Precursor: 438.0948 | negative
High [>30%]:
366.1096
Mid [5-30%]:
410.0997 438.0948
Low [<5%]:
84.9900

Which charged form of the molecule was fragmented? [M-H]-. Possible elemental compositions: C19H25ClF3NOS2 (+0.6 ppm), C24H16F3NO4 (-2.4 ppm), C12H23ClFN3O11 (+3.6 ppm), C13H22Cl2F3N5O4 (+4.5 ppm), C14H25F3NO7PS (-4.7 ppm); 127 CHNOPSFCl formulas within 5 ppm. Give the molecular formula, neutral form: C24H16F3NO4. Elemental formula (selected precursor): C24H15F3NO4-. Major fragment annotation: 410.0997 C23H15F3NO3-; 366.1096 C22H15F3NO-; 84.9900 CF3O-. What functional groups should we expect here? carboxylic acid, ketone, benzene ring, indole, trifluoromethyl. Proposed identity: Tiplaxtinin. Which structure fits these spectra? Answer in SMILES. O=C(O)C(=O)c1cn(Cc2ccccc2)c2ccc(-c3ccc(OC(F)(F)F)cc3)cc12. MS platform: Orbitrap ID-X. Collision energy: NCE 20%.
